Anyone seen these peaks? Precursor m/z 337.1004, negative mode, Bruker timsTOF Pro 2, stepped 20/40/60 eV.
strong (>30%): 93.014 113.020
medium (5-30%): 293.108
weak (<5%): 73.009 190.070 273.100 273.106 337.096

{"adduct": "[M-H]-", "formula": "C16H16F2N2O4", "smiles": "OC(=O)C1(C(=O)N2CCN(C(=O)c3c(F)cccc3F)CC2)CC1"}
